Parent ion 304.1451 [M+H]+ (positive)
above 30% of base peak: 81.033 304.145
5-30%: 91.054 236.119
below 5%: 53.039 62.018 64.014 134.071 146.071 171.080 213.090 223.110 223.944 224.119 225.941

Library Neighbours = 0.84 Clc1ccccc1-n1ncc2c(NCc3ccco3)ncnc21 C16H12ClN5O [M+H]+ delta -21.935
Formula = C19H17N3O
Fragments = 236.119 C15H14N3+; 91.054 C7H7+; 81.033 C5H5O+
Class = Benzimidazoles
Smiles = c1ccc(Cn2c(NCc3ccco3)nc3ccccc32)cc1
Instrument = Orbitrap ID-X
Collision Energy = NCE 20%
